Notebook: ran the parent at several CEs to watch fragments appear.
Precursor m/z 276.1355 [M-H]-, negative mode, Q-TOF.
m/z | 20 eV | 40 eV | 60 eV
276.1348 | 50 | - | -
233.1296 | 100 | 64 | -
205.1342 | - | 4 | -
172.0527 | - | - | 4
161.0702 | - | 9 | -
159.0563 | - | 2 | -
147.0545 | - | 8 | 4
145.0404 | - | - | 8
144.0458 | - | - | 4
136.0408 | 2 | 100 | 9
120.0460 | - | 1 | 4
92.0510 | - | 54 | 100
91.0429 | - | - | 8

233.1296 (C13H17N2O2-) dominates at low energy and 92.0510 (C6H6N-) at high energy.
1. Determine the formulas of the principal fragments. 233.1296 C13H17N2O2-, 92.0510 C6H6N-
2. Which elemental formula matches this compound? C14H19N3O3
3. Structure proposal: CC1(C)COCCN1C(=O)c1cccc(NC(N)=O)c1
4. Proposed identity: [3-(3,3-dimethylmorpholine-4-carbonyl)phenyl]urea
